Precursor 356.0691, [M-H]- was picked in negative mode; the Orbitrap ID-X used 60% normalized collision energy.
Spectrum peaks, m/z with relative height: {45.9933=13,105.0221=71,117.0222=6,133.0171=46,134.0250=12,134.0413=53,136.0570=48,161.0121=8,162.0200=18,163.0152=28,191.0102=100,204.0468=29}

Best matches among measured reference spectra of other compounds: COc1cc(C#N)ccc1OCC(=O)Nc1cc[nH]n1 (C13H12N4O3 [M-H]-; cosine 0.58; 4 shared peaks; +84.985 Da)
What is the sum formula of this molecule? C17H12FN3O5
Ion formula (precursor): C17H11FN3O5-
Peak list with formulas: 191.0102 C8H3N2O4-, 136.0570 C8H7FN-, 134.0413 C8H5FN-, 133.0171 C7H3NO2-, 105.0221 C6H3NO-
SMILES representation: c1cc(F)cc2c1CCN2C(=O)Cn1c(=O)oc2cc([N+](=O)[O-])ccc21
